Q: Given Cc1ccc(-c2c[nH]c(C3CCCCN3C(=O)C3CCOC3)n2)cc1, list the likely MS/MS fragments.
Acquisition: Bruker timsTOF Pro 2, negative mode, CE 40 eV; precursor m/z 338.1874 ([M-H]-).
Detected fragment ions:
mass=223.1244;height=100  mass=114.0567;height=56  mass=240.1512;height=37  mass=196.0997;height=15  mass=84.0447;height=14  mass=211.1237;height=4  mass=170.0838;height=4  mass=207.0955;height=4  mass=338.1876;height=3
